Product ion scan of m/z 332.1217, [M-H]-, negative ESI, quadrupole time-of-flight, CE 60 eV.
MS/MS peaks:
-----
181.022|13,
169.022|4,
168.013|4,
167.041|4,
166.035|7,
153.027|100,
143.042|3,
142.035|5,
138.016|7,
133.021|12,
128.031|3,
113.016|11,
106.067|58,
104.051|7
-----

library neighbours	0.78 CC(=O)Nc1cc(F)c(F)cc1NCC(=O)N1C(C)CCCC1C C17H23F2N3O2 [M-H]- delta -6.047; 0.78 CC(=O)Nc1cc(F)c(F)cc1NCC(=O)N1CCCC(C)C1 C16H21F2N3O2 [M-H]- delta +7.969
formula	C17H17F2N3O2
fragments	181.022 C8H3F2N2O-; 167.041 C8H5F2N2-; 166.035 C8H4F2N2-; 153.027 C7H3F2N2-; 142.035 C6H4F2N2-; 138.016 C7H2F2N-; 133.021 C7H2FN2-; 104.051 C7H6N-
rdbe	10
smiles	CC(=O)Nc1cc(F)c(F)cc1NCC(=O)Nc1ccc(C)cc1
